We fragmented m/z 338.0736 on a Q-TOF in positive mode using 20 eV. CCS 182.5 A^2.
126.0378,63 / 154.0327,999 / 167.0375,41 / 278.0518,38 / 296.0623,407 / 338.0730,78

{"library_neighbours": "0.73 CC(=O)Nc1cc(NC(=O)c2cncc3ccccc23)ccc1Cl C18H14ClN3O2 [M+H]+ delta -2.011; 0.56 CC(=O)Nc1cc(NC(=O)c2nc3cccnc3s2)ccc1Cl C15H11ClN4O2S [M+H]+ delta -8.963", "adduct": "[M+H]+", "formula": "C15H16ClN3O2S", "fragments": "296.0623 C13H15ClN3OS+, 154.0327 C7H8NOS+, 126.0378 C6H8NS+", "groups": "amide; benzene ring; thiazole; aryl chloride", "name": "N-(5-chloro-2-acetamidophenyl)-2-(propan-2-yl)-1,3-thiazole-5-carboxamide", "smiles": "Clc1ccc(NC(C)=O)c(NC(=O)c2cnc(C(C)C)s2)c1"}
